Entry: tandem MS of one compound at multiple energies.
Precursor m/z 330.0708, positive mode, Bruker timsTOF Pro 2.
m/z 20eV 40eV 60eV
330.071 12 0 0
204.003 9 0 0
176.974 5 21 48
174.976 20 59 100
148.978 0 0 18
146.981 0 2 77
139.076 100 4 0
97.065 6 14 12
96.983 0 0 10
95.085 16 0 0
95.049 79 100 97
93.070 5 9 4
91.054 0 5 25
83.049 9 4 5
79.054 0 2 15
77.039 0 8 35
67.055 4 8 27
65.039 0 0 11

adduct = [M+H-H2O]+
formula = C15H16ClF2NO4
smiles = O=C(NCC(C(=O)O)C1CCOCC1)c1ccc(F)c(Cl)c1F
